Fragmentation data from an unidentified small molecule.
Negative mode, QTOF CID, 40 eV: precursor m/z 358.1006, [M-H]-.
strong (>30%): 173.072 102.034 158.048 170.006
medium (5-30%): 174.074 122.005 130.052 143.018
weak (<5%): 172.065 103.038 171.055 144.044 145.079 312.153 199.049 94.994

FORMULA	C18H15F2N3O3
GROUPS	amide; methoxy; benzene ring; aryl fluoride
SMILES	c1(CC(=O)Nc2cc(F)c(OC)c(F)c2)nn(C)c(=O)c2ccccc12
